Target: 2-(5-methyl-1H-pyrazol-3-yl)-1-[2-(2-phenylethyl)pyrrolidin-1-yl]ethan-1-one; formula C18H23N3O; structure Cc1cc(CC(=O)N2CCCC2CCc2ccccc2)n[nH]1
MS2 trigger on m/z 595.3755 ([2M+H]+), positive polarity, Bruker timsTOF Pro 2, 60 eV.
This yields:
Large, >30%: 176.144 [C12H18N+] 298.192 [C18H24N3O+] 95.061 [C5H7N2+]
Medium, 5-30%: 123.056 [C6H7N2O+] 117.070 [C9H9+]
Small, <5%: 91.055 [C7H7+] 81.072 [C6H9+] 174.130 [C12H16N+]
CCS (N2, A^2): 233.1
